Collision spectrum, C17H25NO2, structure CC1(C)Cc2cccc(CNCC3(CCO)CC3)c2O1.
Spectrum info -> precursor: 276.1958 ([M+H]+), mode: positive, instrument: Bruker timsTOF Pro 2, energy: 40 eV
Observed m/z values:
- HIGH (> 30 %): 119.0497,161.0969
- MID (5–30 %): 91.0546,105.0705
- LOW (≤ 5 %): 133.0658,133.1016,143.0856,146.0732
Ion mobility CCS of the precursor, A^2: 166.4
